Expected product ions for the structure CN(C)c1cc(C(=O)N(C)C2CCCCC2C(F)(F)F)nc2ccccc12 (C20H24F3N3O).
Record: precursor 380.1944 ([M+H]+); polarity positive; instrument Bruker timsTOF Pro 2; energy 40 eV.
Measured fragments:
+++ (> 30 %): 171.092. ++ (5–30 %): 230.129	380.195	156.069. + (≤ 5 %): 169.076	189.103	212.119	130.066	144.081.
Ion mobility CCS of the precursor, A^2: 189.0
